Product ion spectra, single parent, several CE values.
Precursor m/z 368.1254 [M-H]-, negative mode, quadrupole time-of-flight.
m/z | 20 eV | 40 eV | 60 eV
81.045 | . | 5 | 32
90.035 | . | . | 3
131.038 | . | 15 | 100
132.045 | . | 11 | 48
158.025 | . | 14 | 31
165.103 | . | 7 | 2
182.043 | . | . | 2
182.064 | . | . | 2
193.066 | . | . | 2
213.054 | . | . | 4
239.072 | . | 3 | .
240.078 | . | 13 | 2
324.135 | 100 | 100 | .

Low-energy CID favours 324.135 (C18H18N3O3-), whereas high-energy CID favours 131.038 (C8H5NO-).
Top-ranked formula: C19H19N3O5. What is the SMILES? Cc1c(C(=O)Nc2ccc3oc(C(=O)O)cc3c2)cnn1C1CCOCC1. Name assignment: 5-[5-methyl-1-(oxan-4-yl)-1H-pyrazole-4-amido]-1-benzofuran-2-carboxylic acid.
